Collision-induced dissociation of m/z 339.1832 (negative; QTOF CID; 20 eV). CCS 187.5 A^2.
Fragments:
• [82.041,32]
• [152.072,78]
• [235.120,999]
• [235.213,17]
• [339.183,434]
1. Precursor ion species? [M-H]-
2. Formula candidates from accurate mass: C11H26ClFN8O (+0.8 ppm), C19H24N4O2 (+1.6 ppm), C11H28N6O4S (+3.5 ppm), C17H23F3N4 (+8.8 ppm), C17H34Cl2O2 (-9.1 ppm); 38 CHNOPSFCl formulas within 10 ppm
3. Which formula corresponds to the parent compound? C19H24N4O2
4. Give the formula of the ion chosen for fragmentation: C19H23N4O2-
5. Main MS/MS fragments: 235.120 C11H15N4O2-, 152.072 C8H10NO2-, 82.041 C3H4N3-
6. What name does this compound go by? 5-oxo-N-[1-(2-phenylethyl)-1H-pyrazol-5-yl]-1-(propan-2-yl)pyrrolidine-3-carboxamide
7. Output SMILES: CC(C)N1CC(C(=O)Nc2ccnn2CCc2ccccc2)CC1=O
